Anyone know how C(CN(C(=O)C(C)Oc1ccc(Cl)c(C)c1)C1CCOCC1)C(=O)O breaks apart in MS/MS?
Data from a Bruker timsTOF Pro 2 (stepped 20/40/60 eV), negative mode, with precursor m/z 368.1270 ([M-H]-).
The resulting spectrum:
abundant (> 30 %): [141.011 [C7H6ClO-]]
less abundant (5–30 %): [166.043 [C9H9ClN-], 224.086 [C12H15ClNO-], 296.107 [C15H19ClNO3-], 368.128 [C18H23ClNO5-]]
low abundance (≤ 5 %): [172.098 [C8H14NO3-]]
Ion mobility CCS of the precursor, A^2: 189.1
